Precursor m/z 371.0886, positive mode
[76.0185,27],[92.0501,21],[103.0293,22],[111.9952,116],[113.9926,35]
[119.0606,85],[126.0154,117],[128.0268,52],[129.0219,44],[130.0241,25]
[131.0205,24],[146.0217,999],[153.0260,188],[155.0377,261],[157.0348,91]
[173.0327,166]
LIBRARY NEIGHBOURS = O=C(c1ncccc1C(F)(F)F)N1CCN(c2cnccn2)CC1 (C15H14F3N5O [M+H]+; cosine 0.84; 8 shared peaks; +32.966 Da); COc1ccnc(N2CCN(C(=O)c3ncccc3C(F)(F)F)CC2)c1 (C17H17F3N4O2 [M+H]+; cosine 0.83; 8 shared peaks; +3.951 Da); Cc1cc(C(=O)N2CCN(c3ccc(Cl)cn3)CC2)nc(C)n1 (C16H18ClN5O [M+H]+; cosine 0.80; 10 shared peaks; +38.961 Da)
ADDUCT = [M+H]+
NEUTRAL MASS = 370.0808
FORMULA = C16H14ClF3N4O
PRECURSOR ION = C16H15ClF3N4O+
FRAGMENTS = 173.0327 C7H4F3N2+; 153.0260 C7H3F2N2+; 146.0217 C6H3F3N+; 129.0219 C5H6ClN2+; 126.0154 C6H2F2N+; 119.0606 C7H7N2+; 111.9952 C5H3ClN+
SMILES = O=C(c1ncccc1C(F)(F)F)N1CCN(c2ncccc2Cl)CC1
INSTRUMENT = Bruker timsTOF Pro 2
COLLISION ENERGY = 60 eV
CCS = 170.8
